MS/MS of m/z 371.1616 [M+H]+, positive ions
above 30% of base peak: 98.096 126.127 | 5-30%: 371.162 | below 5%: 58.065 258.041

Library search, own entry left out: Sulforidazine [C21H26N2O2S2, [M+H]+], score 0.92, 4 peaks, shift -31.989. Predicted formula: C21H26N2S2. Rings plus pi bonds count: 10. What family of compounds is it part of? Organoheterocyclic compounds > Benzothiazines > Phenothiazines. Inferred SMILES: CSc1ccc2c(c1)N(CCC1CCCCN1C)c1ccccc1S2. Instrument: Orbitrap ID-X. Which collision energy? NCE 30%.
